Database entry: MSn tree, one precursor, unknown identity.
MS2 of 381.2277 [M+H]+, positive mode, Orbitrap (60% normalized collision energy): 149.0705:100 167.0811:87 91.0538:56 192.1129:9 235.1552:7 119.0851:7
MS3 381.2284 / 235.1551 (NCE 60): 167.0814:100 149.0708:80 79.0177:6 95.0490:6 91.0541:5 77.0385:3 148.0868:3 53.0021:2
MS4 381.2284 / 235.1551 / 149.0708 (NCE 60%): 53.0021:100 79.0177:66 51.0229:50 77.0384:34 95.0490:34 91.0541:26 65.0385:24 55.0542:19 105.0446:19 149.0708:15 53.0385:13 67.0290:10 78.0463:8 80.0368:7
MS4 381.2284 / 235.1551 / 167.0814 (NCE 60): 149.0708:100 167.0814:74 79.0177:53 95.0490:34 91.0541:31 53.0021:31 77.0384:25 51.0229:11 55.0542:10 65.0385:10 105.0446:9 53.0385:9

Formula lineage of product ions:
C22H29N4O2+, minus C10H10O gives C12H19N4O+, minus C4H10N2 gives C8H9N2O+
Formula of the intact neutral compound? C22H28N4O2
Structure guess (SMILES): CCC(C(=O)N1CCN(C(=O)c2cc3n(n2)CCCC3)CC1)c1ccccc1
